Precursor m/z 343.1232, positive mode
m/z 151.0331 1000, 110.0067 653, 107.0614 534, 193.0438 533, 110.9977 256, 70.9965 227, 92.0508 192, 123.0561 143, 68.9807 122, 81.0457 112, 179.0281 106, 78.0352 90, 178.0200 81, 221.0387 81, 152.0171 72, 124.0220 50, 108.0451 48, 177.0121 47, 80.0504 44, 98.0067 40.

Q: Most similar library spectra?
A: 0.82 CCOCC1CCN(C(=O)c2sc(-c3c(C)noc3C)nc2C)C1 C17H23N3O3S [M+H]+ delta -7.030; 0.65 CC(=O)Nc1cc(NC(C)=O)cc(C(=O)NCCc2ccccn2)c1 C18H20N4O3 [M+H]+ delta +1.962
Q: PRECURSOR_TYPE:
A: [M+H]+
Q: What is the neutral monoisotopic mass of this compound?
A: 342.1150
Q: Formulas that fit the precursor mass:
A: C11H17F3N4O5 (+2.4 ppm), C17H18N4O2S (+2.6 ppm), C14H17ClF2N6 (-3.5 ppm); 79 CHNOPSFCl formulas within 10 ppm
Q: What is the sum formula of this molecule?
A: C17H18N4O2S
Q: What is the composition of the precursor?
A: C17H19N4O2S+
Q: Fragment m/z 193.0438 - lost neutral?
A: C8H10N2O
Q: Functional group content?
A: amide; pyridine; thiazole
Q: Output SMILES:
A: Cc1nc(-c2c(C)noc2C)sc1C(=O)N(C)Cc1ccccn1
Q: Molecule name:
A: 2-(3,5-dimethyl-1,2-oxazol-4-yl)-N,4-dimethyl-N-[(pyridin-2-yl)methyl]-1,3-thiazole-5-carboxamide
Q: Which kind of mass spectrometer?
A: Bruker timsTOF Pro 2
Q: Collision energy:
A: 60 eV
Q: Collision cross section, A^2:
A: 186.4
